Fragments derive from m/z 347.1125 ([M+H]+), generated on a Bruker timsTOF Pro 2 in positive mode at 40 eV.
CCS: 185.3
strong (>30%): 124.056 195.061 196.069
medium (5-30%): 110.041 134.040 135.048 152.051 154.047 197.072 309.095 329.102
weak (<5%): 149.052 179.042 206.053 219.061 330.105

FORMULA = C17H13F3N4O
GROUPS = amide, benzene ring, pyridine, pyrazole, aryl fluoride
SMILES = Fc1c(F)cccc1-c1cc(NC(=O)CCc2cncc(F)c2)[nH]n1
